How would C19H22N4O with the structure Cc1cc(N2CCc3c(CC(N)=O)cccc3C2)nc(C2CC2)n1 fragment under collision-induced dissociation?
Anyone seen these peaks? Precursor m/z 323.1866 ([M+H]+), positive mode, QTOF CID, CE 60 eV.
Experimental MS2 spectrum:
129.070=100 (C10H9+)
133.076=74 (C8H9N2+)
128.062=50 (C10H8+)
162.103=44 (C9H12N3+)
278.166=35 (C18H20N3+)
115.055=31 (C9H7+)
150.103=26 (C8H12N3+)
127.055=17 (C10H7+)
